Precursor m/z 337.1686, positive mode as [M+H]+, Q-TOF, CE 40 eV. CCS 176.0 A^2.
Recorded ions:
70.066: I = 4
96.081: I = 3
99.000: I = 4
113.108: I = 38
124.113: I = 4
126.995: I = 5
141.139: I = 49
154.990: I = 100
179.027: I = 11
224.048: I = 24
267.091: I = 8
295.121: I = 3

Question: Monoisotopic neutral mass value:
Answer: 336.1605
Question: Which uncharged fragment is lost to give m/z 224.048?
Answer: C7H15N
Question: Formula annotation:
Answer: C18H25ClN2O2
Question: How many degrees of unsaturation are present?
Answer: 7
Question: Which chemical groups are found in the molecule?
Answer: amide, tertiary amine, benzene ring, pyrrolidine, aryl chloride
Question: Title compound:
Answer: 1'-[5-chloro-2-(propan-2-yloxy)benzoyl]-1,3'-bipyrrolidine
Question: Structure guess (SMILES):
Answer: CC(C)Oc1ccc(Cl)cc1C(=O)N1CCC(N2CCCC2)C1
